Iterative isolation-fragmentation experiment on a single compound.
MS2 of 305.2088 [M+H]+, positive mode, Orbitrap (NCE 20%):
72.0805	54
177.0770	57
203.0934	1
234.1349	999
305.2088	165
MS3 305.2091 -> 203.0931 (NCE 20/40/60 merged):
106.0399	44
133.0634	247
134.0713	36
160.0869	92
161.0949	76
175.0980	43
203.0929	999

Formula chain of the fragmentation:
C15H25N6O+ -(C5H14N2)-> C10H11N4O+
{"formula": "C15H24N6O", "smiles": "CN1CCN(c2nccc(CNC(=O)N3CCCC3)n2)CC1"}
